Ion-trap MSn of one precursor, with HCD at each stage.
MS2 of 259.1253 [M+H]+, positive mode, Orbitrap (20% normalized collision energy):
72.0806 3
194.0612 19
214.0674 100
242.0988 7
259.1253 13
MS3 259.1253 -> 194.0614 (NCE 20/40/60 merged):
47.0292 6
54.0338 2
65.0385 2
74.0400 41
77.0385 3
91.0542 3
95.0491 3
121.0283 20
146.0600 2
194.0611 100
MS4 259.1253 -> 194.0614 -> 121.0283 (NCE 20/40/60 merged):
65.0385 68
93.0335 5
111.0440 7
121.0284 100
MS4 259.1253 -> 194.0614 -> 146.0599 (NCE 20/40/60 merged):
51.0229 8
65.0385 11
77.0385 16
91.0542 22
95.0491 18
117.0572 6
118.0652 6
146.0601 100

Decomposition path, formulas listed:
C12H17F2N2O2+ -(C2H8FN)-> C10H9FNO2+ -(C3H4FN)-> C7H5O2+
C12H17F2N2O2+ -(C2H8FN)-> C10H9FNO2+ -(CHFO)-> C9H8NO+
formula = C12H16F2N2O2
smiles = CCNCCNC(=O)c1ccccc1OC(F)F
